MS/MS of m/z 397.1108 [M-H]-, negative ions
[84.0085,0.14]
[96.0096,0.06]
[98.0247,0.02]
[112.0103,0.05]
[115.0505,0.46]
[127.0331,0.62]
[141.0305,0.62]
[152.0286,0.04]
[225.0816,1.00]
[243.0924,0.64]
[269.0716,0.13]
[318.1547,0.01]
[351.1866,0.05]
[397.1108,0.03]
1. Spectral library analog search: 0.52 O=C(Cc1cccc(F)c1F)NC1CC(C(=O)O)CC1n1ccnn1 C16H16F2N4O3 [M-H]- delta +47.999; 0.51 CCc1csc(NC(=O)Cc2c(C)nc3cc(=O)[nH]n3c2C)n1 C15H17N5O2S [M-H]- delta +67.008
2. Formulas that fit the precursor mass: C15H22N6O3S2 (-3.5 ppm), C11H25ClF2N4O5S (-5.4 ppm), C17H22N2O7S (+8.3 ppm); 183 CHNOPSFCl formulas within 10 ppm
3. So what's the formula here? C15H22N6O3S2
4. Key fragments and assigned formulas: 269.0716 C10H13N4O3S-, 243.0924 C9H15N4O2S-, 225.0816 C9H13N4OS-, 141.0305 C5H5N2O3-, 127.0331 C5H7N2S-, 115.0505 C4H7N2O2-, 96.0096 C4H2NO2-, 84.0085 C3H2NO2-
5. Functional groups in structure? alcohol, urea, thiazole
6. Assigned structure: Cc1nc(NC(=O)NCC(O)CNC(=O)Nc2nc(C)c(C)s2)sc1C
7. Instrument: Bruker timsTOF Pro 2
8. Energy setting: stepped 20/40/60 eV
9. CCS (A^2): 215.9
